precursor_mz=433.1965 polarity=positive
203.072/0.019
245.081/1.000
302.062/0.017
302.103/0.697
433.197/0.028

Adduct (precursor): [M+H]+. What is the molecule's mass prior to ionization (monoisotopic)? 432.1897. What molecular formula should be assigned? C22H28N2O7. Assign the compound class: Organic acids and derivatives > Carboxylic acids and derivatives. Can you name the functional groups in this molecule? carboxylic acid, amide, phenol, benzene ring. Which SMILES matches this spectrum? c1cc2c(C)c(CCC(=O)NCC(=O)NC(CC(C)C)C(=O)O)c(=O)oc2c(C)c1O. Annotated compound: EiM07-28458. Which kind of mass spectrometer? Orbitrap ID-X. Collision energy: NCE 15.
